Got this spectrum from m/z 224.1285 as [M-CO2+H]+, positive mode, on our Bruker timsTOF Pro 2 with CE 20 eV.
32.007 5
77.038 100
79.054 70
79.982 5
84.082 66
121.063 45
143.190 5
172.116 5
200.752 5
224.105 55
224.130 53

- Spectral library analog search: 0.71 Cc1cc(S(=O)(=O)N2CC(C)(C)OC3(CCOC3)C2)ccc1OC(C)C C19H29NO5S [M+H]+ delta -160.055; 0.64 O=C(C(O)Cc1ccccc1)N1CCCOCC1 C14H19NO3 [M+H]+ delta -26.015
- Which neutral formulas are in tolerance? C9H13F4N5 (+1.3 ppm), C13H17NO5 (+1.4 ppm), C10H18FNO6 (-2.9 ppm), C6H15ClFN9 (-4.7 ppm); 13 CHNOPSFCl formulas within 10 ppm
- What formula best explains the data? C13H17NO5
- Can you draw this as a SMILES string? C(=O)(NCC(C)(O)C(=O)O)c1ccc(COC)cc1
